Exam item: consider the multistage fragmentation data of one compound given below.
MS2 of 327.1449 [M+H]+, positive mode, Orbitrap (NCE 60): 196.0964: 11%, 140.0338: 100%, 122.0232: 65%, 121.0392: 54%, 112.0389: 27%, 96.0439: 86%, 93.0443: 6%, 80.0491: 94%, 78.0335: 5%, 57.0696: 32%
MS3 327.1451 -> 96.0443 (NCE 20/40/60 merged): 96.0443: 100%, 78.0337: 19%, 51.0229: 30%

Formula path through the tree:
C17H19N4O3+ -(C12H13N3O2)-> C5H6NO+
{"formula": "C17H18N4O3", "smiles": "CC(C)Cn1cccc(-c2nc(Cn3ccccc3=O)no2)c1=O"}
